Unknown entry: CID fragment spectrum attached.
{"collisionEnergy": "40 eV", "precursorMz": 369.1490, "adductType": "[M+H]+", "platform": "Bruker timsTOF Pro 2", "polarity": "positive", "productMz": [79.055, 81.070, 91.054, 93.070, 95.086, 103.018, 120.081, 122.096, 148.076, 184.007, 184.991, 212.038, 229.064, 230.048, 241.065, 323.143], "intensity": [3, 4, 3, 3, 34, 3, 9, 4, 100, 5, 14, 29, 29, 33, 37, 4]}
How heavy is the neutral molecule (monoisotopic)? 368.1406
Formula, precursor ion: C17H25N2O5S+
Determine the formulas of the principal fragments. 241.065 C10H13N2O3S+, 229.064 C9H13N2O3S+, 212.038 C9H10NO3S+, 184.007 C7H6NO3S+, 148.076 C9H10NO+, 122.096 C8H12N+, 120.081 C8H10N+, 95.086 C7H11+
What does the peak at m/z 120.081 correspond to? C8H10N+
What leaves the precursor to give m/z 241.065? C7H12O2
Molecular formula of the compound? C17H24N2O5S
How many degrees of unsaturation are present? 7
Q: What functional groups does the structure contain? carboxylic acid, amide, sulfonamide, benzene ring
Can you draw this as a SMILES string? CN(C)C(=O)c1cccc(S(=O)(=O)NCC2CCC(C(=O)O)CC2)c1
